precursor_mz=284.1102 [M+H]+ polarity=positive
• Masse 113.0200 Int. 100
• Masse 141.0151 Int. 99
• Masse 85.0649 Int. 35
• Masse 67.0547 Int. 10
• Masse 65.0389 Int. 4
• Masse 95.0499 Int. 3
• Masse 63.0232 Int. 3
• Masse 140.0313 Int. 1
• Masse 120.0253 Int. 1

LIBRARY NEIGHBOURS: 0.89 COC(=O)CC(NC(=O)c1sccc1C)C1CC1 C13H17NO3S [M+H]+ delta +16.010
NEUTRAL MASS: 283.1020
FORMULA: C14H15F2NO3
SMILES: COC(=O)CC(NC(=O)c1ccc(F)cc1F)C1CC1
NAME: methyl 3-cyclopropyl-3-[(2,4-difluorophenyl)formamido]propanoate
INSTRUMENT: Bruker timsTOF Pro 2
COLLISION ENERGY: 60 eV
CCS: 158.2
